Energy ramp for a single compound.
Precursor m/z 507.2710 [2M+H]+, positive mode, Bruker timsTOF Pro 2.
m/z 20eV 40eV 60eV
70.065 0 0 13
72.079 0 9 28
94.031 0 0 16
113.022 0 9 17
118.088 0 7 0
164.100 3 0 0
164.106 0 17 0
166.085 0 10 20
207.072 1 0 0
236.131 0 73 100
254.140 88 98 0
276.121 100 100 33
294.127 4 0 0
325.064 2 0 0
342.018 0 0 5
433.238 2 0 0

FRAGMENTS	254.140 C13H20NO4+, 166.085 C9H12NO2+, 164.106 C10H14NO+, 113.022 C5H5O3+, 72.079 C4H10N+, 70.065 C4H8N+
FORMULA	C13H19NO4
SMILES	O=C(O)C1CC1C(=O)N(CC1CCOC1)C1CC1
